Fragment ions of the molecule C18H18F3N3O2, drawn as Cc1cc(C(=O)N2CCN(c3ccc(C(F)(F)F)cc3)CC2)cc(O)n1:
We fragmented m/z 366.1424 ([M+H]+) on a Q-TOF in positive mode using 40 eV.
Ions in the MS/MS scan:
65.038 50
67.019 68
80.050 52 C5H6N+
108.045 999 C6H6NO+
126.055 44
131.088 48
136.039 604 C7H6NO2+
136.078 47
187.086 38 C11H11N2O+
188.085 42
205.100 156
229.094 47 C11H12F3N2+
229.099 69
258.075 53
346.137 279 C18H18F2N3O2+
